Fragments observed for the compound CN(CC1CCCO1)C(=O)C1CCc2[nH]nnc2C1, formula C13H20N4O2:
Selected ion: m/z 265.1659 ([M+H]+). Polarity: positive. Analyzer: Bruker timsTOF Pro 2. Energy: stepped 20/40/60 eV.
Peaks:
1) [67.0542,13] [C5H7+]
2) [77.0387,16]
3) [83.0492,15] [C5H7O+]
4) [85.0648,12] [C5H9O+]
5) [86.0601,5] [C4H8NO+]
6) [93.0574,7] [C6H7N+]
7) [94.0651,26] [C6H8N+]
8) [96.0811,6] [C6H10N+]
9) [98.0968,9] [C6H12N+]
10) [114.0917,31] [C6H12NO+]
11) [116.1073,63] [C6H14NO+]
12) [122.0695,62]
13) [142.0867,18] [C7H12NO2+]
14) [153.1027,7]
15) [237.1604,100]
16) [265.1663,76] [C13H21N4O2+]
CCS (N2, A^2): 163.1
